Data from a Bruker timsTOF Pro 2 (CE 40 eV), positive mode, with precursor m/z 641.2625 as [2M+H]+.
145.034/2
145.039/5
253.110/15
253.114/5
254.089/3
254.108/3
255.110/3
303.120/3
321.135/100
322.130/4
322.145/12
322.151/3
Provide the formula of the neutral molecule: C18H16N4O2
Give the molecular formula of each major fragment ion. 321.135 C18H17N4O2+, 253.110 C14H13N4O+, 145.039 C8H5N2O+
Output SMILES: O=C(Nc1ccc(NC(=O)C2CC2)cc1)c1ccc2[nH]cnc2c1
Identify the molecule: N-(4-cyclopropaneamidophenyl)-1H-1,3-benzodiazole-5-carboxamide
